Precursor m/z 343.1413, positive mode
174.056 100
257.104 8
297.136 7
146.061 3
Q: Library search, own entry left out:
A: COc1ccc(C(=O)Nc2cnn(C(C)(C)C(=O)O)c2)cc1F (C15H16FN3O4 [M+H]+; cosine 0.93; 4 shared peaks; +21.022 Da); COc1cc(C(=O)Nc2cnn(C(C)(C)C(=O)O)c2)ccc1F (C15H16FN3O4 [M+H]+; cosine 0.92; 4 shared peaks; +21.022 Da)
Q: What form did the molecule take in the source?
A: [M+H]+
Q: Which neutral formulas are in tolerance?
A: C10H18N10O2S (+1.6 ppm), C17H18N4O4 (+3.6 ppm), C12H24FN2O6P (-4.6 ppm), C14H28ClO5P (-6.6 ppm), C15H28Cl2O4 (-7.1 ppm); 67 CHNOPSFCl formulas within 10 ppm
Q: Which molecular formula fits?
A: C17H18N4O4
Q: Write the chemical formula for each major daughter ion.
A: 297.136 C16H17N4O2+; 257.104 C13H13N4O2+; 174.056 C10H8NO2+; 146.061 C9H8NO+
Q: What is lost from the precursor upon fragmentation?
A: CH2O2 (formic acid (or H2O + CO)) to 297.136
Q: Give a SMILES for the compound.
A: CC(C)(C(=O)O)n1cc(NC(=O)c2ccc3c(c2)CCC(=O)N3)cn1
Q: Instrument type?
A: Bruker timsTOF Pro 2
Q: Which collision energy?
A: 40 eV
Q: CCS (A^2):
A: 192.8
